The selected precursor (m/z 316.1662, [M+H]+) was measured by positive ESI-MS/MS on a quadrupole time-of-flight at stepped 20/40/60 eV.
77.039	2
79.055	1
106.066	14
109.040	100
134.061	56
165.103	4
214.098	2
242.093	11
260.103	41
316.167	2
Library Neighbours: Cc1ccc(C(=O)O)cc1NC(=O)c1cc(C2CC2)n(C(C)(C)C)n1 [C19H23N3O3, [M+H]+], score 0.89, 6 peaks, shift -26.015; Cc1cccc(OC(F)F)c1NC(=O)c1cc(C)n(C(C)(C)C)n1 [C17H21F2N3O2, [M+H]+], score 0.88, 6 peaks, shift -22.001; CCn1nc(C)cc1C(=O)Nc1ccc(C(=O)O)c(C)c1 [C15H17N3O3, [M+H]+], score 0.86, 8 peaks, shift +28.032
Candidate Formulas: C10H27ClN5O2P (-0.5 ppm), C17H21N3O3 (+2.0 ppm), C15H20F3N3O (+9.8 ppm); 34 CHNOPSFCl formulas within 10 ppm
Formula: C17H21N3O3
Precursor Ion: C17H22N3O3+
Fragments: 260.103 C13H14N3O3+; 242.093 C13H12N3O2+; 165.103 C9H13N2O+; 134.061 C8H8NO+; 109.040 C5H5N2O+; 106.066 C7H8N+
Groups: carboxylic acid, amide, benzene ring, pyrazole
Smiles: Cc1ccc(NC(=O)c2cc(C)n(C(C)(C)C)n2)cc1C(=O)O
